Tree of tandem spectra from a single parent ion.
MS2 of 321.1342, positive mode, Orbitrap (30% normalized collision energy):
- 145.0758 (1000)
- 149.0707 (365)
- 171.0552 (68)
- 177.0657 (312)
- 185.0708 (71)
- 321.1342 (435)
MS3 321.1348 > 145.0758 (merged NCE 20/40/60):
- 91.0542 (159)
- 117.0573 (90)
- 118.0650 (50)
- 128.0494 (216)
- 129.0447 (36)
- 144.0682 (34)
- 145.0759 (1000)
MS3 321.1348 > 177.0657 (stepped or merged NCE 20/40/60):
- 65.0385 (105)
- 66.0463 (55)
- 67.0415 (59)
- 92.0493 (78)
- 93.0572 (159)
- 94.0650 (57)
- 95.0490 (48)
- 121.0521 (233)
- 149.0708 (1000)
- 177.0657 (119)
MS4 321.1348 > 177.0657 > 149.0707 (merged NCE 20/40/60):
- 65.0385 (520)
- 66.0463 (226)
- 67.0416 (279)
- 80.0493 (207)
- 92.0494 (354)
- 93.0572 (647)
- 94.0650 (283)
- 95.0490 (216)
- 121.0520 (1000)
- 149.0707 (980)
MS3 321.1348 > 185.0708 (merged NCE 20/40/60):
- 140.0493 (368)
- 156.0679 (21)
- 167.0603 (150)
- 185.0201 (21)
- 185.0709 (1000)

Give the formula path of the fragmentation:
C18H17N4O2+ -(C9H8N2O2)-> C9H9N2+
C18H17N4O2+ -(C9H8N2)-> C9H9N2O2+ -(CO)-> C8H9N2O+
C18H17N4O2+ -(C7H8N2O)-> C11H9N2O+
{"adduct": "[M+H]+", "formula": "C18H16N4O2", "smiles": "O=C(Cn1nc(C2CC2)ccc1=O)Nc1cccc2ncccc12"}
